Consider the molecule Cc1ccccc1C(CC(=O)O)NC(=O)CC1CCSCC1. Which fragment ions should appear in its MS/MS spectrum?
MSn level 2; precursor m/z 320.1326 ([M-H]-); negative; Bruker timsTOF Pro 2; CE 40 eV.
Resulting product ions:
Major (30-100%) | 112.0767, 178.0878
Moderate (5-30%) | 117.0710, 158.0644
Minor (0-5%) | 117.0747, 124.0764
Collision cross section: 182.8
